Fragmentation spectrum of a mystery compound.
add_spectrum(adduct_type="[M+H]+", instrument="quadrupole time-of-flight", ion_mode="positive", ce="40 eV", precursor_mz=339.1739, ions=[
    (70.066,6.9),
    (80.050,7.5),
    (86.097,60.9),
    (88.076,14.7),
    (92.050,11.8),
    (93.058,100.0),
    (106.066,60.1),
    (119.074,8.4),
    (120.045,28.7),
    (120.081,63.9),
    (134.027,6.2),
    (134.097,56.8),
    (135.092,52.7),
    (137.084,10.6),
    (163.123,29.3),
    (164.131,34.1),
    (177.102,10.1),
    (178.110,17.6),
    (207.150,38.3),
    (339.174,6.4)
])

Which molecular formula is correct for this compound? C17H26N2O3S. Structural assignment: CCC(c1ccncc1)N(CC)C(=O)CS(=O)(=O)C1CCCC1.
